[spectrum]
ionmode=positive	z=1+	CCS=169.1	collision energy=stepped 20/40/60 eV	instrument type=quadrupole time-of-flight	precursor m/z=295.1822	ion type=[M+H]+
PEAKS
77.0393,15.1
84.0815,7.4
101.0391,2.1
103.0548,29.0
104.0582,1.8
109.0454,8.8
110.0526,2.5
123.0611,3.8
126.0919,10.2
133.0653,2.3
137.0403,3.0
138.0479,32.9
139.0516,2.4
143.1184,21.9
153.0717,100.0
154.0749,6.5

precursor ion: C16H24FN2O2+
fragments: 153.0717 C9H10FO+, 143.1184 C7H15N2O+, 138.0479 C8H7FO+
diagnostic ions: 109.0454 = fluorobenzyl, 84.0815 = tetrahydropyridinium (piperidine type)
formula: C16H23FN2O2
groups: amide; methoxy; secondary amine; benzene ring; piperidine; aryl fluoride
smiles: COc1ccc(F)cc1C(C)NC1CCN(C(C)=O)CC1
